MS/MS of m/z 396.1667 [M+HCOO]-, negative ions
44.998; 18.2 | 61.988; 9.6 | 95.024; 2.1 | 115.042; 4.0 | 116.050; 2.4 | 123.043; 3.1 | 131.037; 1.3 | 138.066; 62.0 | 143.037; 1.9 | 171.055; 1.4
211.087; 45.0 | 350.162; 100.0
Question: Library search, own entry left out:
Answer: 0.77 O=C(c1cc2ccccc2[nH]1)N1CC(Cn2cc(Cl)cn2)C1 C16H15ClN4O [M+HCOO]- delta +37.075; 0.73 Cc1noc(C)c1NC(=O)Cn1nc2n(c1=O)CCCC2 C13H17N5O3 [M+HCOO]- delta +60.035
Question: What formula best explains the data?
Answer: C19H21N5O2
Question: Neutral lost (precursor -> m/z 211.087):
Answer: C7H11N3O3
Question: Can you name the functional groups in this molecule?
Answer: amide, benzene ring, indole, pyrrolidine
Question: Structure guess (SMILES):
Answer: CN(C)c1cncc(OC2CCN(C(=O)c3ccc4[nH]ccc4c3)C2)n1
Question: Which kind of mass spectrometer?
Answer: Orbitrap ID-X
Question: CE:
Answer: stepped or merged NCE 15/20/60
